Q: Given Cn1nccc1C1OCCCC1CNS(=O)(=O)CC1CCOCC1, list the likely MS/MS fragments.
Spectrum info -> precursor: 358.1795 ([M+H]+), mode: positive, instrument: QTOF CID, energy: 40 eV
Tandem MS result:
+++ [> 30 %]: [167.1184 [C9H15N2O+] 163.0430 [C6H11O3S+]]
++ [5–30 %]: [179.1186 [C10H15N2O+] 97.0660 [C6H9O+] 95.0621 81.0710 [C6H9+]]
+ [≤ 5 %]: [149.1073 [C9H13N2+] 122.0857 121.0765 [C7H9N2+]]
